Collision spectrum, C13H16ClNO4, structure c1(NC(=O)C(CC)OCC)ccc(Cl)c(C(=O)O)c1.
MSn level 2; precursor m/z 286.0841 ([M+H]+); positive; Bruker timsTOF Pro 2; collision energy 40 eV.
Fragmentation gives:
(87.0808 : 6) C5H11O+
(99.0003 : 10)
(106.0293 : 12) C6H4NO+
(123.9960 : 4) C6H3ClN+
(126.0112 : 12) C6H5ClN+
(134.0243 : 44) C7H4NO2+
(154.0065 : 9) C7H5ClNO+
(154.9900 : 5) C7H4ClO2+
(170.0012 : 100) C7H5ClNO2+
(179.9854 : 7) C8H3ClNO2+
(194.0375 : 4) C10H9ClNO+
(197.9959 : 5) C8H5ClNO3+
Ion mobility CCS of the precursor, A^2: 167.7
